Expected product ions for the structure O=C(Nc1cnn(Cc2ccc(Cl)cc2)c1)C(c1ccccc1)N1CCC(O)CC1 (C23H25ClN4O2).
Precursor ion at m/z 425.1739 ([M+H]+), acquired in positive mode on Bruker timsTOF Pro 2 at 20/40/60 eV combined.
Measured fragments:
84.0815 5 C5H10N+
89.0393 3 C7H5+
91.0548 22 C7H7+
102.0919 10 C5H12NO+
125.0156 100 C7H6Cl+
190.1232 88 C12H16NO+
218.0483 8 C11H9ClN3+
296.0956 40 C17H15ClN3+
324.0907 7 C18H15ClN3O+
425.1748 100 C23H26ClN4O2+
